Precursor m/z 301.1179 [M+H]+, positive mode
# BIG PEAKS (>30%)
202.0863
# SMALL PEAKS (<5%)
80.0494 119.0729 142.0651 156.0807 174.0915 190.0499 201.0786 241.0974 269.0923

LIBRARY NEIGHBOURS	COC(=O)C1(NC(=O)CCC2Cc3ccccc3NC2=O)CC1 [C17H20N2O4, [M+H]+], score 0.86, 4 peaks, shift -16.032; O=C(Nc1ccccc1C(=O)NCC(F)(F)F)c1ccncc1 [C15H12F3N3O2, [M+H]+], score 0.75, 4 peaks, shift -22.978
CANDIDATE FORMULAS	C14H18F2N2OS (-0.6 ppm), C16H16N2O4 (-1.3 ppm), C9H13FN8O3 (+3.9 ppm); 20 CHNOPSFCl formulas within 5 ppm
FORMULA	C16H16N2O4
SMILES	COC(=O)C1=C(N)OC2=C(C(=O)CCC2)C1c1cccnc1
INSTRUMENT	Orbitrap ID-X
COLLISION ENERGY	60% (normalized)
